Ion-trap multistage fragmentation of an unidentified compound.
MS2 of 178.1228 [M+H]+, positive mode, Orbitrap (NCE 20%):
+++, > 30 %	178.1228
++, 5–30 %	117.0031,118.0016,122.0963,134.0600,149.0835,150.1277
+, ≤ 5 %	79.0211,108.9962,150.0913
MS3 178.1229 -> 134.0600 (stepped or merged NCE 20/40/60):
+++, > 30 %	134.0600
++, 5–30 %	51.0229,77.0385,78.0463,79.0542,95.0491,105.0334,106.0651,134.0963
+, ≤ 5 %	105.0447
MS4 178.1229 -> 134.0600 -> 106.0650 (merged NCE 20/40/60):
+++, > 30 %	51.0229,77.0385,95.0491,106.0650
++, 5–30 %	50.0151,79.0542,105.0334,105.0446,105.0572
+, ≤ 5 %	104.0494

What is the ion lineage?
C11H16NO+ -(C3H8)-> C8H8NO+ -(CO)-> C7H8N+
Q: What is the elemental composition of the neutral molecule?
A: C11H15NO
Q: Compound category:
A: Benzene and substituted derivatives / Benzoyl derivatives
Q: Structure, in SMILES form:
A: C(C)N(CC)c1ccc(C=O)cc1
Q: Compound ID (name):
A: 4-(Diethylamino)benzaldehyde
